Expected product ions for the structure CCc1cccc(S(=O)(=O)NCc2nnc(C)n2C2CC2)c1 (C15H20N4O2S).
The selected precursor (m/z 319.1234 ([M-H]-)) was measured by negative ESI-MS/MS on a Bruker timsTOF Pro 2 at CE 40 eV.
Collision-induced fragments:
64.9691=43
81.0454=517
120.0818=43
121.0634=23
169.0330=375
184.0422=644
224.0742=999
Collision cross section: 178.3
